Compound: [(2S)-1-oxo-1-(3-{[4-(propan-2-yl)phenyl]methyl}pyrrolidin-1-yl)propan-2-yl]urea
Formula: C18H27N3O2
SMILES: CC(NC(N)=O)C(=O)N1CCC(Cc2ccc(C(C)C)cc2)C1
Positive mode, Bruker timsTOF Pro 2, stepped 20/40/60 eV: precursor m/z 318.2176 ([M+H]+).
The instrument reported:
204.175 / 100 C14H22N+
275.212 / 89 C17H27N2O+
301.191 / 23 C18H25N2O2+
133.102 / 17 C10H13+
145.102 / 14 C11H13+
105.070 / 9 C8H9+
117.070 / 9 C9H9+
230.191 / 5 C16H24N+
91.055 / 4 C7H7+
159.117 / 3 C12H15+
131.086 / 3 C10H11+
115.052 / 2
Ion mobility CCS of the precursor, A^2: 259.3
